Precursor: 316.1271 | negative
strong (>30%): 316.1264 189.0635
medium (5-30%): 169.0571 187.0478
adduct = [M-H]-
candidate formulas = C9H19ClF3N7 (+0.4 ppm), C17H17F2N3O (+1.3 ppm), C14H18F3N3O2 (-2.3 ppm), C7H18F3N9S (-4.5 ppm); 19 CHNOPSFCl formulas within 5 ppm
formula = C14H18F3N3O2
fragments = 189.0635 C8H8F3N2-; 187.0478 C8H6F3N2-; 169.0571 C8H7F2N2-
rdbe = 6
smiles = FC(F)(F)c1cc(C2CC2)n(CC(=O)NCC2CCCO2)n1
instrument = Orbitrap ID-X
collision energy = NCE 20%
